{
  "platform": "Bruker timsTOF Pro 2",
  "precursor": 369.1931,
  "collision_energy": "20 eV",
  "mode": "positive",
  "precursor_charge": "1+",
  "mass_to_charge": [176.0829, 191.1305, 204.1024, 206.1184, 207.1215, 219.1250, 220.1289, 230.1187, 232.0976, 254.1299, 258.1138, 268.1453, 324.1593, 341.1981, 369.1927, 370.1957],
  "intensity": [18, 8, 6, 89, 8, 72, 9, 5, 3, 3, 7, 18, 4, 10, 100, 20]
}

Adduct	[M+H]+
Formula	C20H24N4O3
Smiles	COc1cccc(C2CN(Cc3cc(-c4cnn(C)c4C)no3)CCO2)c1
Name	4-{[3-(1,5-dimethyl-1H-pyrazol-4-yl)-1,2-oxazol-5-yl]methyl}-2-(3-methoxyphenyl)morpholine
